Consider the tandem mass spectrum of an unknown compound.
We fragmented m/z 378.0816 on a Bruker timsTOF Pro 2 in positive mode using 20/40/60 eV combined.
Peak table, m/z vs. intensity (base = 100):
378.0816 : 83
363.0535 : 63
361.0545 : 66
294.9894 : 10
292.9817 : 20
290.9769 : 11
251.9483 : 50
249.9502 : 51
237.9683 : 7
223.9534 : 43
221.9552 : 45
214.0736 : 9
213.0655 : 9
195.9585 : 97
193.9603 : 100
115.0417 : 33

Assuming [M+H]+, what neutral mass results? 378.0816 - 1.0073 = 377.0743 Da.
Elemental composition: C17H20BrN3O2, +1.2 ppm, RDBE 9.
Fragment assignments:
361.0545 C17H18BrN2O2+, loss of ammonia (H3N)
249.9502 C10H5BrNO2+, loss of C7H16N2
221.9552 C9H5BrNO+, loss of C8H16N2O
193.9603 C8H5BrN+, loss of C9H16N2O2
115.0417 C8H5N+, loss of C9H16BrN2O2
Which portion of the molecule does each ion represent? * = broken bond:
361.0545 *C(C)C1CCCN(C(=O)c2cc(=O)[nH]c3c(Br)cccc23)C1
249.9502 *C(=O)c1cc(=O)[nH]c2c(Br)cccc12
221.9552 *c1cc(=O)[nH]c2c(Br)cccc12
Note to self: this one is CC(N)C1CCCN(C(=O)c2cc(=O)[nH]c3c(Br)cccc23)C1, C17H20BrN3O2.
